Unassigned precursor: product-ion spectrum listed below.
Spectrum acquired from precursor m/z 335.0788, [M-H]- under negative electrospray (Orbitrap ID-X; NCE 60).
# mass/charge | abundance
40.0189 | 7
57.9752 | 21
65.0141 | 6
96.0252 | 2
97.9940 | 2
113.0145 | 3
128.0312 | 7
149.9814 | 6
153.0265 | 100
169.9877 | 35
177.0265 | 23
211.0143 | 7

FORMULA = C15H14F2N4OS
SMILES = CC(C#N)CN(C)C(=O)c1csc(Nc2cc(F)cc(F)c2)n1
